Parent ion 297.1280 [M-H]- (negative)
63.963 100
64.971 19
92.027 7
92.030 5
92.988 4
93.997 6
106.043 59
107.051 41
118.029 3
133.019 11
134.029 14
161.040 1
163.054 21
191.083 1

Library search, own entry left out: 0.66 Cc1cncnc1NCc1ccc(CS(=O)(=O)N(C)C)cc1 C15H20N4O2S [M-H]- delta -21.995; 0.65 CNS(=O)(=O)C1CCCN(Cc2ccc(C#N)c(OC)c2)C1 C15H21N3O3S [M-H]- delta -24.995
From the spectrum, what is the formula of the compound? C14H22N2O3S
Main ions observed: 107.051 C7H7O-, 106.043 C7H6O-, 63.963 O2S-
Fragment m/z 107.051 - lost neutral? C7H14N2O2S
Double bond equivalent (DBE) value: 5
Substance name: 3-{[(cyclopropylmethyl)[ethyl(methyl)sulfamoyl]amino]methyl}phenol
Resolved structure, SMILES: CCN(C)S(=O)(=O)N(Cc1cccc(O)c1)CC1CC1
Which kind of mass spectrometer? Bruker timsTOF Pro 2
CE: 60 eV
Collision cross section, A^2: 172.4
